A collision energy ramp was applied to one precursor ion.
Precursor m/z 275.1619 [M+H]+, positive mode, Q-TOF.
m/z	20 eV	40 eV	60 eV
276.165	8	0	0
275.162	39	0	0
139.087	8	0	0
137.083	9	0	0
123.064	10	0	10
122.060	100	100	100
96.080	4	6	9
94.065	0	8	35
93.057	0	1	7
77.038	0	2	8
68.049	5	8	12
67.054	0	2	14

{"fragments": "122.060 C7H8NO+; 94.065 C6H8N+; 68.049 C4H6N+", "formula": "C13H18N6O", "smiles": "N1CC(NC(=O)c2ccc(C)n2C)C(n2ccnn2)C1"}
